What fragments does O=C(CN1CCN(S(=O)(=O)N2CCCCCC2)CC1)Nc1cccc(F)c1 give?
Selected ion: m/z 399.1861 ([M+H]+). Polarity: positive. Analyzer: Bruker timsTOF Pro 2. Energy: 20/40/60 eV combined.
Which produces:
m/z;Int.
70.065;4
84.068;5
85.076;21
97.076;21
99.092;38
112.112;7
113.071;5
124.056;6
150.035;18
163.054;48
193.077;9
235.111;4
236.119;14
260.143;18
300.082;31
399.187;100
CCS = 200.8
